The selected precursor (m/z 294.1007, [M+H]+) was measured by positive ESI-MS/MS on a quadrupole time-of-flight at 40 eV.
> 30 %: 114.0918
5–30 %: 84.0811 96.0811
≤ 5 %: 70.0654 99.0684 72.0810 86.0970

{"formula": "C14H16ClN3O2", "name": "4-{[5-(4-chlorophenyl)-1,3,4-oxadiazol-2-yl]methyl}-2-methylmorpholine", "smiles": "CC1CN(Cc2nnc(-c3ccc(Cl)cc3)o2)CCO1"}
